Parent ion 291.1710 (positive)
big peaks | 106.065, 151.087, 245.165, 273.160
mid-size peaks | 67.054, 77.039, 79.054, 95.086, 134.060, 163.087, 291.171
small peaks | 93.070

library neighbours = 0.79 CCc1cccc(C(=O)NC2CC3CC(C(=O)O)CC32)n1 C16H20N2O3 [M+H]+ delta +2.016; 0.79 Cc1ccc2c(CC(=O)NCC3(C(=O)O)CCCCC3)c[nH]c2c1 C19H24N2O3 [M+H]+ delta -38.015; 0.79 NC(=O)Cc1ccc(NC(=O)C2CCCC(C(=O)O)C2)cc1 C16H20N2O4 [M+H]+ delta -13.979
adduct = [M+H]+
candidate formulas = C16H22N2O3 (+2.3 ppm), C16H22F4 (-7.0 ppm), C13H26N2O3S (-9.3 ppm); 14 CHNOPSFCl formulas within 10 ppm
formula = C16H22N2O3
smiles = CCc1ccnc(C(=O)NCC2(C(=O)O)CCCCC2)c1
instrument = Bruker timsTOF Pro 2
collision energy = 20/40/60 eV combined
ccs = 173.1
